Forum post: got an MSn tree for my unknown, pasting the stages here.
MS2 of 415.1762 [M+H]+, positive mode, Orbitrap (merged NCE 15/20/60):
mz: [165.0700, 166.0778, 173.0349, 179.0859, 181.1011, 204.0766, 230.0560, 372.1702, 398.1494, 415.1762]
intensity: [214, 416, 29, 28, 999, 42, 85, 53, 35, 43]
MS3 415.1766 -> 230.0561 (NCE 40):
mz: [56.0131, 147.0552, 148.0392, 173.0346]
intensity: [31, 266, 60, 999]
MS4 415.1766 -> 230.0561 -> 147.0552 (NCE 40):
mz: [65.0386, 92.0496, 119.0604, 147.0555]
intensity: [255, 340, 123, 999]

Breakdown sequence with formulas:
C24H23N4O3+ -(C13H15N)-> C11H8N3O3+ -(C3HNO2)-> C8H7N2O+
1. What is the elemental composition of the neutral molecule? C24H22N4O3
2. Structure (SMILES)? Cc1ccc(-c2cccc(CNC(=O)Nc3cccc(N4C(=O)CNC4=O)c3)c2)cc1
